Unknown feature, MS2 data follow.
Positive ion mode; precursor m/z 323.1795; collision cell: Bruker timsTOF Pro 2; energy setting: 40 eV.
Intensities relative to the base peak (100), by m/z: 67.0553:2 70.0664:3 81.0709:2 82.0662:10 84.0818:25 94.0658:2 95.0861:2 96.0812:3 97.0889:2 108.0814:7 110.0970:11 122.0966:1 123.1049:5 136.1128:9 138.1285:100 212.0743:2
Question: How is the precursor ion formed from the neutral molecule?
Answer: [M+H]+
Question: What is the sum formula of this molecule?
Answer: C17H26N2O2S
Question: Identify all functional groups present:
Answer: sulfone; tertiary amine; aniline nitrogen; benzene ring; piperidine
Question: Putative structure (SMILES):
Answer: C=C(C)CN1CCC(Nc2ccc(S(=O)(=O)CC)cc2)CC1
